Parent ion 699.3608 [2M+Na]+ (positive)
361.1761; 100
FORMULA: C18H22N6O
INSTRUMENT: Bruker timsTOF Pro 2
COLLISION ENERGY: 60 eV
CCS: 251.2
